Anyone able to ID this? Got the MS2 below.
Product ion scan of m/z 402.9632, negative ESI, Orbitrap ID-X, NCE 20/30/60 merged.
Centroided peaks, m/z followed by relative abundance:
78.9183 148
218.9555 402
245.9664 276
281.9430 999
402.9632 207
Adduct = [M-H]-
Neutral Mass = 403.9709
Precursor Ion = C13H13BrClN4O2S-
Diagnostic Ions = 78.9183 = bromide
Formula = C13H14BrClN4O2S
Rdbe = 8
Smiles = CCCNS(=O)(=O)Nc1ncnc(Cl)c1-c1ccc(Br)cc1
